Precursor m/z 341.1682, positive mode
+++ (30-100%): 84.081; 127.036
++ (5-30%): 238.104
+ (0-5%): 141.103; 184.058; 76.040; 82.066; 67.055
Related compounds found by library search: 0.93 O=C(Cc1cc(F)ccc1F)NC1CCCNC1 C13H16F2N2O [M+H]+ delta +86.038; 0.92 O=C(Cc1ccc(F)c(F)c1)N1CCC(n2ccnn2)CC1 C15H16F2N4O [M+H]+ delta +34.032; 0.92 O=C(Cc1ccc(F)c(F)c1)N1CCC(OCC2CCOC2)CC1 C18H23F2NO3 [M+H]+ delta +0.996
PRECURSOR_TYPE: [M+H]+
What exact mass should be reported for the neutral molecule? 340.1598
Which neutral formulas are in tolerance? C10H22F2N8OS (+1.1 ppm), C17H22F2N2O3 (+3.2 ppm), C12H23ClF2N6O (+5.7 ppm); 46 CHNOPSFCl formulas within 10 ppm
Formula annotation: C17H22F2N2O3
Anything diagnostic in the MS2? 84.081 = tetrahydropyridinium (piperidine type)
Elucidated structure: CCOC(=O)N(C)C1CCN(C(=O)Cc2cc(F)ccc2F)CC1
Instrument: Bruker timsTOF Pro 2
CE: 40 eV
CCS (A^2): 177.0
